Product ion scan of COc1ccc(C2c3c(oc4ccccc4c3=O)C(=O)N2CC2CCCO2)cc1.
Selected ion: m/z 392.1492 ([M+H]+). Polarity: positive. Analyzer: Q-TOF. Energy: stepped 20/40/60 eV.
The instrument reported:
121.0293 (3, C7H5O2+), 121.0655 (8, C8H9O+), 131.0497 (5, C9H7O+), 159.0449 (8, C10H7O2+), 172.0403 (4, C10H6NO2+), 174.0558 (11, C10H8NO2+), 186.0561 (4, C11H8NO2+), 200.0351 (6, C11H6NO3+), 202.0506 (15, C11H8NO3+), 212.0715 (9, C13H10NO2+), 214.0507 (18, C12H8NO3+), 228.0662 (5, C13H10NO3+), 238.0866 (2, C15H12NO2+), 240.0665 (37, C14H10NO3+), 256.0973 (5, C15H14NO3+), 280.0973 (4, C17H14NO3+), 284.0922 (100, C16H14NO4+), 308.0926 (9, C18H14NO4+), 320.0925 (3, C19H14NO4+), 392.1502 (20, C23H22NO5+)
CCS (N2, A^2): 194.9
